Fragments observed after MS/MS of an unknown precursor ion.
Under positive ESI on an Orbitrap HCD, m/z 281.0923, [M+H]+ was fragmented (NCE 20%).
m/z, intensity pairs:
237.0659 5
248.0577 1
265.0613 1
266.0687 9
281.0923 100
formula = C16H12N2O3
groups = methoxy, benzene ring, pyridine, indole
name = 4,5-DIMETHOXYCANTHIN-6-ONE
smiles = COc1c(OC)c2nccc3c4ccccc4n(c1=O)c23
main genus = Picrasma
